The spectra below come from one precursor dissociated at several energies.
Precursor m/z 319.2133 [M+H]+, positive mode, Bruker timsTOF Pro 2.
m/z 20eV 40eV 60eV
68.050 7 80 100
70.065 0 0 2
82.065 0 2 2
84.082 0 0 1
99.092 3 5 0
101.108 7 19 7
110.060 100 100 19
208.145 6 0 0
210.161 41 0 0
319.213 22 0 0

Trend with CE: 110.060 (C6H8NO+) dominant early, 68.050 (C4H6N+) dominant late.
{"fragments": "210.161 C11H20N3O+, 110.060 C6H8NO+, 101.108 C5H13N2+, 68.050 C4H6N+", "formula": "C17H26N4O2", "smiles": "o1nc(C)c(CN2CCN(Cc3c(C)noc3C)CC2C)c1C", "name": "(2S)-1,4-bis[(3,5-dimethyl-1,2-oxazol-4-yl)methyl]-2-methylpiperazine"}
